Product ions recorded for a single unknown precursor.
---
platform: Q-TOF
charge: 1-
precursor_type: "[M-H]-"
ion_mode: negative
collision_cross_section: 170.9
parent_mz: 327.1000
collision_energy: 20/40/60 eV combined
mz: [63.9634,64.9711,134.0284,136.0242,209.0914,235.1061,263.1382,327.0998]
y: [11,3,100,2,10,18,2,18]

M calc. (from [M-H]-): 327.1000 + 1.0073 = 328.1073 Da
65 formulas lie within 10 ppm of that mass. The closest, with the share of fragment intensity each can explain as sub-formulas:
C12H19F3N2O3S +1.3 ppm, 100%
C10H16N8O3S +2.0 ppm, 100%
C9H20N4O7S +6.1 ppm, 100%
On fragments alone C12H19F3N2O3S and C10H16N8O3S are a draw. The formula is C12H19F3N2O3S (+1.3 ppm, RDBE 3).
Explained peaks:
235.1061 C10H14F3N2O-, loss of C2H4O2S
209.0914 C8H12F3N2O-, loss of C4H6O2S
134.0284 C4H8NO2S-, loss of C8H10F3NO
63.9634 O2S-, loss of C12H18F3N2O
Matched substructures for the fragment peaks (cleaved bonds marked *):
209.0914 *N(*)C(=O)NC1CCCC(C(F)(F)F)C1
134.0284 *N1CCS(=O)(=O)CC1
Result: 1,1-dioxo-N-[3-(trifluoromethyl)cyclohexyl]-1lambda6-thiomorpholine-4-carboxamide | C12H19F3N2O3S | O=C(NC1CCCC(C(F)(F)F)C1)N1CCS(=O)(=O)CC1
